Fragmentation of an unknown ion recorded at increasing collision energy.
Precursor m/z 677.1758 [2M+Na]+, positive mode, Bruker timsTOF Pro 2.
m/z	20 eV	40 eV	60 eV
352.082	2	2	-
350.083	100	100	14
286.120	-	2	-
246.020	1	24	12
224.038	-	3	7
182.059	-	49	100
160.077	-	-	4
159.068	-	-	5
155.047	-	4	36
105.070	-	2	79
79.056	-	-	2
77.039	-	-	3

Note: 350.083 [C18H17NNaO3S+] is the top peak at low CE, replaced by 182.059 [C10H9NNaO+] once the energy is high.
Provide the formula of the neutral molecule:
C18H17NO3S
Canonical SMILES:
CC(c1ccccc1)S(=O)(=O)Cc1cc(-c2ccccc2)on1
